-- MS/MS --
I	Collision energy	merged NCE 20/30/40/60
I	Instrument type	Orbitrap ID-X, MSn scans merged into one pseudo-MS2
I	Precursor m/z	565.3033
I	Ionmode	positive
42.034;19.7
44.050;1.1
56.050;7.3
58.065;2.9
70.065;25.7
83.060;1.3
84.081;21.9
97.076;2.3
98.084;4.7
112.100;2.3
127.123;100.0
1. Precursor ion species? [M+H]+
2. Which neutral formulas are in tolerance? C33H50Cl2OS (+0.1 ppm), C32H36N8O2 (-0.2 ppm), C21H49N4O9PS (+0.4 ppm), C27H36F4N8O (+2.1 ppm), C23H42ClF5N6O2 (-3.1 ppm); 161 CHNOPSFCl formulas within 5 ppm
3. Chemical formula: C32H36N8O2
4. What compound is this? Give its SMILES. Cc1cccc(Cn2nc(C3CC3)c3c(NC(=O)c4cnc5cc(OCCN6CCN(C)CC6)ccn45)cccc32)n1
